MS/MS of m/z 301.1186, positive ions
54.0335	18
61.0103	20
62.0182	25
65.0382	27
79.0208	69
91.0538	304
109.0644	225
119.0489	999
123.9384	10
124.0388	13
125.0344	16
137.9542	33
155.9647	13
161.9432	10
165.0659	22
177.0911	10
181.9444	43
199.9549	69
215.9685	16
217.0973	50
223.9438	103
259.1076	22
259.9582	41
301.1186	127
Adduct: [M+H]+
Formula: C16H16N2O4
Fragments: 119.0489 C8H7O+, 91.0538 C7H7+
Smiles: CC(=NNC(=O)c1cccc(C)c1)c1c(O)cc(C)oc1=O
Instrument: Orbitrap ID-X
Collision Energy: merged NCE 15/20/60
